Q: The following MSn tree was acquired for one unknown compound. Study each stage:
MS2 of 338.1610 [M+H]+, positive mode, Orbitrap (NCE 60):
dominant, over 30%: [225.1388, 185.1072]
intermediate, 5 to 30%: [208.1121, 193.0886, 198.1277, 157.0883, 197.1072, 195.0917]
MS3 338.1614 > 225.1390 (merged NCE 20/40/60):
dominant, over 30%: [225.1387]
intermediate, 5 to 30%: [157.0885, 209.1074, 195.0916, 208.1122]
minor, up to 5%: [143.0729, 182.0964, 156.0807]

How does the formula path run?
C18H20N5O2+ -(C3H3N3O2)-> C15H17N2+
formula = C18H19N5O2
smiles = c1ccc2c(N3CCC(n4cc(C(=O)O)nn4)C3)cc(CC)nc2c1
